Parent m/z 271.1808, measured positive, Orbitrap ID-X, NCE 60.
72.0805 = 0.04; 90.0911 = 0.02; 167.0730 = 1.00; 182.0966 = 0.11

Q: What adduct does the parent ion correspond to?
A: [M+H]+
Q: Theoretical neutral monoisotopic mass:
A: 270.1732
Q: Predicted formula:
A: C17H22N2O
Q: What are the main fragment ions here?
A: 182.0966 C13H12N+, 167.0730 C12H9N+, 72.0805 C4H10N+
Q: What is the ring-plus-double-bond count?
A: 8
Q: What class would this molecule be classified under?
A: Benzenoids > Benzene and substituted derivatives > Benzylethers
Q: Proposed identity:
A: UNII-WC177DTO9Q
Q: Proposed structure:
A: CN(C)CCOC(C)(c1ccccc1)c1ccccn1
